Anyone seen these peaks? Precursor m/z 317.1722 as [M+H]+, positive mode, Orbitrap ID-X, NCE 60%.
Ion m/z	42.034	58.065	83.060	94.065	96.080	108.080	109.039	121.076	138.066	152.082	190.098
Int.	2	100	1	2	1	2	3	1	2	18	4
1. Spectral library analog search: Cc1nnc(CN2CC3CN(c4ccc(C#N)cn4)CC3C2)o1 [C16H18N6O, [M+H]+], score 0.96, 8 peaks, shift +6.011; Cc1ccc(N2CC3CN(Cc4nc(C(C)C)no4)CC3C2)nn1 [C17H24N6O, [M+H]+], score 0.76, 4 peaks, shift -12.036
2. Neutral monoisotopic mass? 316.1648
3. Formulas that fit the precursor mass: C15H20N6O2 (+0.5 ppm), C12H24ClF3N4 (+2.4 ppm), C14H24F4O3 (-3.9 ppm), C13H25N4O3P (-4.8 ppm); 15 CHNOPSFCl formulas within 5 ppm
4. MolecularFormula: C15H20N6O2
5. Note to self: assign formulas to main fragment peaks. 190.098 C10H12N3O+; 152.082 C7H10N3O+; 58.065 C3H8N+
6. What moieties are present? methoxy, tertiary amine, pyrrolidine, pyrimidine
7. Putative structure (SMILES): COc1ccnc(N2CC3CN(Cc4nc(C)no4)CC3C2)n1
